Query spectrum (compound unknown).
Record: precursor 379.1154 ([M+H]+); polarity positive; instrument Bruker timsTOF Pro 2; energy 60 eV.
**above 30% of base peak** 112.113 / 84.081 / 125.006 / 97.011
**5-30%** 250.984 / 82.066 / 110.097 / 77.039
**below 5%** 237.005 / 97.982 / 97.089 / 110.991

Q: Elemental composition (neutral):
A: C18H22N2O3S2
Q: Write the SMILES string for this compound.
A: CCN1CCCC(NC(=O)c2ccc(S(=O)(=O)c3ccccc3)s2)C1
